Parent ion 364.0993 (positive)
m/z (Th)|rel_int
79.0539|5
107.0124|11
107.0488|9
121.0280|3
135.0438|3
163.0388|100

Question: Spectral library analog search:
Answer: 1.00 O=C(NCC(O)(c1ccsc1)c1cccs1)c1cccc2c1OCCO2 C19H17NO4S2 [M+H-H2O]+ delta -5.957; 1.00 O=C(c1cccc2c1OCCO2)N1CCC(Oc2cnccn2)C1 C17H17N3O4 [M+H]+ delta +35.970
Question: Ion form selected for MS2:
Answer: [M+H-H2O]+
Question: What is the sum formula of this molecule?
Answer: C21H19NO4S
Question: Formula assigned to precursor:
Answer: C21H18NO3S+
Question: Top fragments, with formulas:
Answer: 163.0388 C9H7O3+, 121.0280 C7H5O2+, 107.0488 C7H7O+, 107.0124 C6H3O2+, 79.0539 C6H7+
Question: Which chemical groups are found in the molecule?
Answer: amide; alcohol; benzene ring; thiophene
Question: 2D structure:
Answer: O=C(NCC(O)c1ccc(-c2cccs2)cc1)c1cccc2c1OCCO2
Question: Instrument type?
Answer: Orbitrap ID-X
Question: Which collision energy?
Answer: 60% (normalized)
